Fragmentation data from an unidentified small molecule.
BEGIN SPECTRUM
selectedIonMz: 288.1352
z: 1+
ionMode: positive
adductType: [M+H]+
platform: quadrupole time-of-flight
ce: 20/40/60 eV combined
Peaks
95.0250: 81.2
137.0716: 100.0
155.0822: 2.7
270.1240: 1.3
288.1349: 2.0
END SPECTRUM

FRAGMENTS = 137.0716 C7H9N2O+; 95.0250 C4H3N2O+
FORMULA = C15H17N3O3
SMILES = CC(C)n1ccc(C(=O)Nc2ccccc2CC(=O)O)n1
NAME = 2-{2-[1-(propan-2-yl)-1H-pyrazole-3-amido]phenyl}acetic acid
